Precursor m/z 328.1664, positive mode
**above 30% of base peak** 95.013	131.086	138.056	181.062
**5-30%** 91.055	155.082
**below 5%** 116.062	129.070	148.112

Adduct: [M+H]+
Formula: C18H21N3O3
Fragments: 181.062 C8H9N2O3+; 155.082 C7H11N2O2+; 138.056 C7H8NO2+; 131.086 C10H11+; 95.013 C5H3O2+
Groups: amide, urea, benzene ring, furan
Smiles: c1coc(C(=O)NCCNC(=O)NCC2CC2c2ccccc2)c1
Instrument: Bruker timsTOF Pro 2
Collision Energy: 20/40/60 eV combined
Ccs: 179.8
